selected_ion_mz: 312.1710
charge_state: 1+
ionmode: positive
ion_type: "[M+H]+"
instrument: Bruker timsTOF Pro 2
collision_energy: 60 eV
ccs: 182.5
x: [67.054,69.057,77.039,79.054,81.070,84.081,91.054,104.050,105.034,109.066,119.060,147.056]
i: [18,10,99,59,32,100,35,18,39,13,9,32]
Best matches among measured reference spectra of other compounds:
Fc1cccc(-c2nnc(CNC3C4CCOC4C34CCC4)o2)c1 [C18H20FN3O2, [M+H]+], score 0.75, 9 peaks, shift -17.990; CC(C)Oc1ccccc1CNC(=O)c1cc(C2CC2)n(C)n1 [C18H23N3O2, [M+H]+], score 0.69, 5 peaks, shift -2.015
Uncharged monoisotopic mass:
311.1634
Determine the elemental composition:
C18H21N3O2
Annotate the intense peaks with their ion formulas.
147.056 C8H7N2O+; 105.034 C7H5O+; 91.054 C7H7+; 84.081 C5H10N+; 81.070 C6H9+; 79.054 C6H7+; 77.039 C6H5+; 67.054 C5H7+
Suggested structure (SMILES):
c1ccc(-c2nnc(CNC3C4CCOC4C34CCC4)o2)cc1
